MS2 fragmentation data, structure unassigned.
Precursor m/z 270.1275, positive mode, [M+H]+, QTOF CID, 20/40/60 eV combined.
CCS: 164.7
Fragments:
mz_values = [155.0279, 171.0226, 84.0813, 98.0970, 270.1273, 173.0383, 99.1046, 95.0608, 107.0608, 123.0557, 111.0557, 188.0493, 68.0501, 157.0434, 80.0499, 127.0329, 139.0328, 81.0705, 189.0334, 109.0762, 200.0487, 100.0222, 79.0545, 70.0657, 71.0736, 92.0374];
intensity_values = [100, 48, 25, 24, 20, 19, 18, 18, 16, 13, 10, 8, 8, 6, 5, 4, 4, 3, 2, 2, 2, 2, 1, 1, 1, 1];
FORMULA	C12H19N3O2S
SMILES	CC(C)C1(NS(=O)(=O)c2cnc3n2CCC3)CC1
NAME	N-[1-(propan-2-yl)cyclopropyl]-5H,6H,7H-pyrrolo[1,2-a]imidazole-3-sulfonamide
